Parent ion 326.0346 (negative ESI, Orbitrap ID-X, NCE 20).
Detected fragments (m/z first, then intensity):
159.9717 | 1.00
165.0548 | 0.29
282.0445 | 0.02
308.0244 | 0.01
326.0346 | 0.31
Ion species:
[M-H]-
Exact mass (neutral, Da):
327.0429
What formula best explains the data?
C15H15Cl2NO3
RDB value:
8
Structure, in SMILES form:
C12CCC(C1)C(C(=O)Nc1ccc(Cl)c(Cl)c1)C2C(=O)O
